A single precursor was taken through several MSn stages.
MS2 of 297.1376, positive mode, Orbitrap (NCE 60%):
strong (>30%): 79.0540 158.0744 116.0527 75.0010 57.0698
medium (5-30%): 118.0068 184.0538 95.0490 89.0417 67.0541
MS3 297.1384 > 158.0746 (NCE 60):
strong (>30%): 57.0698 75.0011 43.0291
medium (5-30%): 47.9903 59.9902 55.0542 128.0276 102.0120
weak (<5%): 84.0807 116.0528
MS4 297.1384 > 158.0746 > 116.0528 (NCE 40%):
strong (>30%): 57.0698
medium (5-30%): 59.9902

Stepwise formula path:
C13H21N4O2S+ -(C7H9NO2)-> C6H12N3S+ -(CH2N2)-> C5H10NS+
- Which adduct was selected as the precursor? [M+H]+
- Which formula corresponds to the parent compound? C13H20N4O2S
- Elucidated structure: CC(C)(C)c1nsc(NC(=O)NC2C=CC(CO)C2)n1
